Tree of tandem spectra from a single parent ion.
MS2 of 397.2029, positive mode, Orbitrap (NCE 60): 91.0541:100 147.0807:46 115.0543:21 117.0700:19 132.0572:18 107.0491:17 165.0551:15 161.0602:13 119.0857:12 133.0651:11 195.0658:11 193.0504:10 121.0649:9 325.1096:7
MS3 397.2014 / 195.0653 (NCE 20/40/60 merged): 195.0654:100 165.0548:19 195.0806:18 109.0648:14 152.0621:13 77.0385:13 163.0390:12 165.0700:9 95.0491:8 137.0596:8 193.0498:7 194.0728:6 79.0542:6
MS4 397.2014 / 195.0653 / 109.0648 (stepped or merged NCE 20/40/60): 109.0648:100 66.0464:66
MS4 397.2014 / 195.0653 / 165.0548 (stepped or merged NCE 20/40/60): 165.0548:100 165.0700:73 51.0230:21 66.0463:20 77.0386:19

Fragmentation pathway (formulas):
C24H29O5+, minus C14H18O gives C10H11O4+, minus C3H2O3 gives C7H9O+
C24H29O5+, minus C14H18O gives C10H11O4+, minus CH2O gives C9H9O3+
{"adduct": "[M+H]+", "formula": "C24H28O5", "smiles": "COc1ccc(C=CC(=O)c2c(OC)cc(OC)c(CC=C(C)C)c2OC)cc1"}
